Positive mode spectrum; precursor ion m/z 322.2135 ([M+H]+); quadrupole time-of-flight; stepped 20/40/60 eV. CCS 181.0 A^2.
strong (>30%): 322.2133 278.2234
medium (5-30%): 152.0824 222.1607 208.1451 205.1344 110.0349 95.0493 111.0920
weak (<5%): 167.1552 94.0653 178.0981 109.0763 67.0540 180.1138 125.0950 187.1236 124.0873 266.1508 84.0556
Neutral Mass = 321.2052
Precursor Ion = C17H28N3O3+
Fragments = 278.2234 C16H28N3O+; 222.1607 C12H20N3O+; 208.1451 C11H18N3O+; 205.1344 C12H17N2O+; 152.0824 C7H10N3O+
Neutral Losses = CO2 (carbon dioxide) to 278.2234
Formula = C17H27N3O3
Rdbe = 6
Groups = carboxylic acid; amide; pyrazole
Smiles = CC(C)Cn1ncc(NC(=O)C2(C(=O)O)CCCC2)c1C(C)C
